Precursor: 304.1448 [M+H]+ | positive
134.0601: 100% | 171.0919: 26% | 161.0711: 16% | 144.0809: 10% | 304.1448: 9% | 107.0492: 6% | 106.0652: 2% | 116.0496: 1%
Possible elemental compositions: C19H17N3O (+1.2 ppm), C11H18F5N3O (+1.7 ppm), C9H23F2N5S2 (+4.1 ppm), C18H22ClNO (-4.8 ppm); 15 CHNOPSFCl formulas within 5 ppm
Suggest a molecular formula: C19H17N3O
Which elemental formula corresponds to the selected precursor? C19H18N3O+
What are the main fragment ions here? 171.0919 C11H11N2+, 161.0711 C9H9N2O+, 134.0601 C8H8NO+
The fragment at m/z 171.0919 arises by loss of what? C8H7NO
Any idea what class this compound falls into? Indoles and derivatives / Pyridoindoles
What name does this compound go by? Evodiamine
Structure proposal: c12c([nH]c3ccccc13)C1N(CC2)C(=O)c2ccccc2N1C
Occurrence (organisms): Tetradium ruticarpum, Zanthoxylum rhetsum
MS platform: Orbitrap ID-X
Which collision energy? NCE 30
